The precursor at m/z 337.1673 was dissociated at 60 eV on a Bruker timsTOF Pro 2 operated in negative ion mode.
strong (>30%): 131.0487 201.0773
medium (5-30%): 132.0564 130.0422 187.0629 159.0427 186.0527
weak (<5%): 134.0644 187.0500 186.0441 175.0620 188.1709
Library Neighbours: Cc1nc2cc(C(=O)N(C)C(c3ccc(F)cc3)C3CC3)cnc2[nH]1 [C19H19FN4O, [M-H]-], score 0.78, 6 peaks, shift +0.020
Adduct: [M-H]-
Neutral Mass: 338.1743
Formula: C19H22N4O2
Groups: amide; methoxy; benzene ring; pyridine; imidazole
Smiles: CCN(C(=O)c1cnc2[nH]c(C)nc2c1)C(C)c1cccc(OC)c1
